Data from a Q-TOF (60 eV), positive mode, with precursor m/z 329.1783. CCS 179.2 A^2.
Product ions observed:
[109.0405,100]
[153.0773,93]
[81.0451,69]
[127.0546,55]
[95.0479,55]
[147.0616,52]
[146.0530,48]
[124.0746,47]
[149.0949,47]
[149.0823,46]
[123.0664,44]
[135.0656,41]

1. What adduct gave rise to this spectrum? [M+H]+
2. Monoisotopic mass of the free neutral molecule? 328.1699
3. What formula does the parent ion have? C18H22FN4O+
4. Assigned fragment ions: 153.0773 C6H9N4O+, 149.0823 C7H9N4+, 147.0616 C10H8F+, 146.0530 C10H7F+, 135.0656 C6H7N4+, 127.0546 C10H7+, 123.0664 C5H7N4+, 81.0451 C4H5N2+
5. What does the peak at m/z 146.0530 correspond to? C10H7F+
6. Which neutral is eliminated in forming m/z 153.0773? C12H13F
7. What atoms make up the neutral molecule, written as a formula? C18H21FN4O
8. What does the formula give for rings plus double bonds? 10
9. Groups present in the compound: alcohol, aniline nitrogen, benzene ring, pyrrolidine, pyrimidine, aryl fluoride
10. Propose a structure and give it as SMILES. OC1CC(c2cccc(F)c2)N(c2cc(NCC3CC3)ncn2)C1
11. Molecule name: 1-{6-[(cyclopropylmethyl)amino]pyrimidin-4-yl}-5-(3-fluorophenyl)pyrrolidin-3-ol
